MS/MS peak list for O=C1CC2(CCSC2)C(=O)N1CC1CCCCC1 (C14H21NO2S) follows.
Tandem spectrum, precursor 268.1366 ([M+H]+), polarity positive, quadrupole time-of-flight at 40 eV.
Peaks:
HIGH (30-100%): 99.0273 [C5H7S+]	127.0219 [C6H7OS+]	172.0430 [C7H10NO2S+]
MID (5-30%): 85.0114 [C4H5S+]	95.0502 [C6H7O+]	96.0453 [C5H6NO+]	97.1020 [C7H13+]	101.0428 [C5H9S+]	110.0604 [C6H8NO+]	129.0373 [C6H9OS+]	144.0484 [C6H10NOS+]	155.0164 [C7H7O2S+]
Ion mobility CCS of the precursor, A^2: 163.1
